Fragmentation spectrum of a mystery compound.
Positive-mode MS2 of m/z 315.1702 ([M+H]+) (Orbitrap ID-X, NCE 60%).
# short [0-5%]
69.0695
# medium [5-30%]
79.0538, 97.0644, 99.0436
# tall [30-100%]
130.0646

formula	C18H22N2O3
smiles	O=C(Cn1ccc2ccccc21)NC1CCC2OCCOC2C1
